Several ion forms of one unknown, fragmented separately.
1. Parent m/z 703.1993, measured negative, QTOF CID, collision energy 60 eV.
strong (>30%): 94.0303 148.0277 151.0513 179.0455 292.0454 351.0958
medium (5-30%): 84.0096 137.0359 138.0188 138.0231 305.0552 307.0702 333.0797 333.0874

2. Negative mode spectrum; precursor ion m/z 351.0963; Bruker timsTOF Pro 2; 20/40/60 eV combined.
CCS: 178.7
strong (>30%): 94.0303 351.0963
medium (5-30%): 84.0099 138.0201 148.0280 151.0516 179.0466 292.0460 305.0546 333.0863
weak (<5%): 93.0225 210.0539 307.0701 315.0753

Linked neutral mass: 352.1033 from 703.1993 as [2M-H]-; 352.1036 from 351.0963 as [M-H]-
Formula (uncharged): C17H15F3N2O3. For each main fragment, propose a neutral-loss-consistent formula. from the [2M-H]- precursor, 351.0958 C17H14F3N2O3-; 307.0702 C15H10F3N2O2-; 151.0513 C7H7N2O2-; 148.0277 C7H4N2O2-; 94.0303 C5H4NO-. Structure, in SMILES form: O=C(c1cccc(=O)[nH]1)N1CC(O)CC1c1cccc(C(F)(F)F)c1.
